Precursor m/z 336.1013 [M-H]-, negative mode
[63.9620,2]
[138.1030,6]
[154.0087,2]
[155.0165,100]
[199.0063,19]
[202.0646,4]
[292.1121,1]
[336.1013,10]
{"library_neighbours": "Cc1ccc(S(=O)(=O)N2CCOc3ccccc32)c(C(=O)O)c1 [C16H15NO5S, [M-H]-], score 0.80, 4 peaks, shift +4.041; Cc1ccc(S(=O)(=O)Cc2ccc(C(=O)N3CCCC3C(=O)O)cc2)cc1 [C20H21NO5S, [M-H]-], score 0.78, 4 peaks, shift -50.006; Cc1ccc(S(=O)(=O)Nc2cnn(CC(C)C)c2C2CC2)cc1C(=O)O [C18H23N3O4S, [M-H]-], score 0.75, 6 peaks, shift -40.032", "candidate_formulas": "C12H17F2N3O6 (+0.1 ppm), C18H15F4NO (-1.2 ppm), C12H23ClF3NO2S (-1.3 ppm), C16H20NO5P (+2.0 ppm), C15H19N3O4S (-3.1 ppm); 34 CHNOPSFCl formulas within 5 ppm", "formula": "C15H19N3O4S", "precursor_ion": "C15H18N3O4S-", "smiles": "n1[nH]c(C(C)(C)C)cc1NS(=O)(=O)c1ccc(C)c(C(=O)O)c1", "instrument": "Orbitrap ID-X", "collision_energy": "NCE 30%"}
